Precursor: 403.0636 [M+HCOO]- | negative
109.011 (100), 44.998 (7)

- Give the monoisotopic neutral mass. 358.0655
- Formula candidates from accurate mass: C17H15ClN4OS (-0.3 ppm), C10H15FN2O11 (-1.6 ppm), C10H17ClF5N2O2P (+4.9 ppm); 71 CHNOPSFCl formulas within 5 ppm
- Candidate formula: C17H15ClN4OS
- What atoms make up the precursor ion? C18H16ClN4O3S-
- Structure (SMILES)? O=C(NCCSc1ccccc1)c1cc(-n2cnnc2)ccc1Cl
- Instrument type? Orbitrap ID-X
- Energy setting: 60% (normalized)
